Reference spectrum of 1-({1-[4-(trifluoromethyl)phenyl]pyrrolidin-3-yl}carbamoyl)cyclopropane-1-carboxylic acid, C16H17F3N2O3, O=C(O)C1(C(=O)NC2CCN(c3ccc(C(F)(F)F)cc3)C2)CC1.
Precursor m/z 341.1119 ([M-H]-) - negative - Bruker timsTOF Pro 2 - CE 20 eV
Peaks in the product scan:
84.046 57 C4H6NO-
124.077 31 C7H10NO-
297.123 30 C15H16F3N2O-
341.112 100 C16H16F3N2O3-
CCS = 185.2
